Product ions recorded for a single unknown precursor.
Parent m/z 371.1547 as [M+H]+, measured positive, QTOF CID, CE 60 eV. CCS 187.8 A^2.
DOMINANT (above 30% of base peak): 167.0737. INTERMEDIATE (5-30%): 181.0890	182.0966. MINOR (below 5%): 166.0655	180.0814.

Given [M+H]+, one obtains M = 371.1547 - 1.0073 = 370.1474 Da.
Mass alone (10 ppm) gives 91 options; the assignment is C19H22N4O2S, error +2.9 ppm, RDBE 11.
Working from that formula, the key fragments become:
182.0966 C13H12N+, loss of C6H11N3O2S
181.0890 C13H11N+, loss of C6H12N3O2S
167.0737 C12H9N+, loss of C7H14N3O2S
Portions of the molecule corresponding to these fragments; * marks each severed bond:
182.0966 *C(c1ccc(C)cc1)c1ccccn1
181.0890 *C(c1ccc(C)cc1)c1ccccn1
167.0737 *c1ccc(C(*)c2ccccn2)cc1
Structure: Cc1ccc(C(NS(=O)(=O)c2c(C)nn(C)c2C)c2ccccn2)cc1 (C19H22N4O2S).
Stereochemistry: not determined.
